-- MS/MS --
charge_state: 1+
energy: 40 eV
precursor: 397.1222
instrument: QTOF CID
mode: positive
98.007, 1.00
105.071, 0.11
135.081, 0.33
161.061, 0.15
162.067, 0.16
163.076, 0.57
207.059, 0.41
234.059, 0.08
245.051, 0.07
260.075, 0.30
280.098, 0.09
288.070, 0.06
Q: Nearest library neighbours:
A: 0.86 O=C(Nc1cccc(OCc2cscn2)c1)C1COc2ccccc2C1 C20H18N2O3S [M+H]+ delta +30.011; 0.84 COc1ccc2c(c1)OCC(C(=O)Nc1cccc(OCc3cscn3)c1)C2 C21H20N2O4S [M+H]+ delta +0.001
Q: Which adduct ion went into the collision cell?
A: [M+H]+
Q: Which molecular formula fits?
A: C21H20N2O4S
Q: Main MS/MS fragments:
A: 260.075 C14H14NO2S+; 207.059 C10H11N2OS+; 163.076 C10H11O2+; 135.081 C9H11O+; 98.007 C4H4NS+
Q: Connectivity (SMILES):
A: O(Cc1cscn1)c1cccc(NC(=O)C2COc3ccc(OC)cc3C2)c1
Q: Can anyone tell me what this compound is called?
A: 6-methoxy-N-{3-[(1,3-thiazol-4-yl)methoxy]phenyl}-3,4-dihydro-2H-1-benzopyran-3-carboxamide
